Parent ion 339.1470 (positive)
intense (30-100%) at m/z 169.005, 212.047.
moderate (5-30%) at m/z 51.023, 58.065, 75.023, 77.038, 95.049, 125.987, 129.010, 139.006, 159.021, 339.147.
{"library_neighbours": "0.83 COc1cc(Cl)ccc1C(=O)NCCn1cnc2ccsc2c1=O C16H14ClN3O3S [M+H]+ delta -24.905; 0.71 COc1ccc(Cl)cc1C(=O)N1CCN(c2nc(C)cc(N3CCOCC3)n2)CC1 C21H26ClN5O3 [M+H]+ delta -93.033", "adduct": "[M+H]+", "formula": "C17H23ClN2O3", "fragments": "212.047 C10H11ClNO2+; 169.005 C8H6ClO2+; 125.987 C6H3ClO+; 95.049 C6H7O+; 77.038 C6H5+; 75.023 C6H3+; 58.065 C3H8N+; 51.023 C4H3+", "diagnostic_ions": "77.038 = phenyl", "smiles": "CCN1CCC2(CC1)OCCN2C(=O)c1ccc(OC)c(Cl)c1", "instrument": "Orbitrap ID-X, MSn scans merged into one pseudo-MS2", "collision_energy": "merged NCE 20/30/40/60"}
